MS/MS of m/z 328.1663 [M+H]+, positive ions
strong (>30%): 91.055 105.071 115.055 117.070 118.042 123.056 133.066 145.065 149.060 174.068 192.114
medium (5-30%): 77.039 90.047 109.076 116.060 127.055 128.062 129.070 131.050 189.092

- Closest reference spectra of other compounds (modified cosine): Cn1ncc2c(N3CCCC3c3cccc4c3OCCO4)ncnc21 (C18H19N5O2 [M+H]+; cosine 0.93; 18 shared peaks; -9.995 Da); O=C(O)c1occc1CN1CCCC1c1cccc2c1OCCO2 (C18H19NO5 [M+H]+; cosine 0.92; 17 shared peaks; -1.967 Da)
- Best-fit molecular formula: C18H21N3O3
- Precursor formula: C18H22N3O3+
- For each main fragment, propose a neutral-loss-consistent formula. 174.068 C9H8N3O+, 123.056 C6H7N2O+, 118.042 C6H4N3+, 117.070 C9H9+, 115.055 C9H7+
- how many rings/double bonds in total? 10
- SMILES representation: COc1cc(C)nc(N2CCCC2c2ccc3c(c2)OCCO3)n1
- Instrument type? Bruker timsTOF Pro 2
- Collision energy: 60 eV
- CCS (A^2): 174.1
